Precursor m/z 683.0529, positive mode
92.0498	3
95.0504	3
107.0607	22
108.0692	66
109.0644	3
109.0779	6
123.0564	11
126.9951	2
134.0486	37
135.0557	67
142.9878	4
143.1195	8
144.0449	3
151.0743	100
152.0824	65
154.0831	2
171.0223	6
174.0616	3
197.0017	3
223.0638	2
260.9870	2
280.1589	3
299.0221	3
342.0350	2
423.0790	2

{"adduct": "[2M+H]+", "formula": "C13H12ClN3O4S", "groups": "phenol; aniline nitrogen; sulfonamide; urea; benzene ring; aryl chloride", "smiles": "NC(=O)Nc1cccc(NS(=O)(=O)c2cc(Cl)ccc2O)c1", "instrument": "Bruker timsTOF Pro 2", "collision_energy": "60 eV", "ccs": "240.1"}
